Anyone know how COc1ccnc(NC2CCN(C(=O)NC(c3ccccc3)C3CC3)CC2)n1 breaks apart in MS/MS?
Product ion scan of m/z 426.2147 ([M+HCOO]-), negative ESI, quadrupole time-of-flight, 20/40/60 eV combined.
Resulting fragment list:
w <5%:
205.1071
m 5-30%:
124.0901	151.0630	206.0608
s >30%:
207.1254 [C10H15N4O-]	380.2088 [C21H26N5O2-]
CCS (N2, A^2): 213.3
